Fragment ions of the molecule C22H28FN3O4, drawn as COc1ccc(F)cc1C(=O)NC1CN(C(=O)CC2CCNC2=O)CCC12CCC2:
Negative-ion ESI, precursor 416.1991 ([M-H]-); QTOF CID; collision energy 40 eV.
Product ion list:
(95.030, 100) C6H4F-; (165.103, 32) C9H13N2O-; (249.101, 4); (277.132, 4); (277.136, 11) C15H18FN2O2-; (291.148, 7); (291.152, 21) C16H20FN2O2-; (416.198, 7) C22H27FN3O4-
Collision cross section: 197.2
